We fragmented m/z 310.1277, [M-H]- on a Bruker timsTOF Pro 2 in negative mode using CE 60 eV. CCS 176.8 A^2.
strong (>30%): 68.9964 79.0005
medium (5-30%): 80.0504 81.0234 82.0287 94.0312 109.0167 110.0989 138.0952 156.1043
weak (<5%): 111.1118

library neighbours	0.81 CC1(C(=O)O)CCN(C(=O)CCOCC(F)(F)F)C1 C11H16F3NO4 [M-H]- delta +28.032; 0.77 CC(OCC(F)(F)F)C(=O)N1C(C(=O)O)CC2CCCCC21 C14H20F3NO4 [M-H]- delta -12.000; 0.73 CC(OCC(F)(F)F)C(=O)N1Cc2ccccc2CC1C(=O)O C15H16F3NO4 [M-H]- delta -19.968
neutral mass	311.1344
formula	C13H20F3NO4
fragments	156.1043 C8H14NO2-; 82.0287 C4H4NO-; 80.0504 C5H6N-; 79.0005 C2HF2O-; 68.9964 CF3-
smiles	CC(OCC(F)(F)F)C(=O)N1CCCCC1CCC(=O)O
name	3-{1-[2-(2,2,2-trifluoroethoxy)propanoyl]piperidin-2-yl}propanoic acid
